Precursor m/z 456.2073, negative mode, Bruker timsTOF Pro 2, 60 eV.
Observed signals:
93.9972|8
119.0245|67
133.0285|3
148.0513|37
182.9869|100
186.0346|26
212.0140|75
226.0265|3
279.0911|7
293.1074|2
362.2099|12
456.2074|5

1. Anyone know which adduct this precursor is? [M-H]-
2. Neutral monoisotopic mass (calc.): 457.2148
3. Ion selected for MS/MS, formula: C23H30N5O3S-
4. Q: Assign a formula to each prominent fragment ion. 362.2099 C22H26N4O-; 182.9869 C6H3N2O3S-; 148.0513 C7H6N3O-; 119.0245 C6H3N2O-; 93.9972 CH4NO2S-
5. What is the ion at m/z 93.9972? CH4NO2S-
6. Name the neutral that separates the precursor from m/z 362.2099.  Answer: CH4NO2S
7. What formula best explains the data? C23H31N5O3S
8. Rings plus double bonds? 11
9. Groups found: tertiary amine, sulfonamide, urea, benzene ring, pyridine, piperazine
10. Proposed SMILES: C(=O)(Nc1ccc(S(=O)(=O)NC)cn1)N1CCN(Cc2ccccc2)C2(CCCCC2)C1
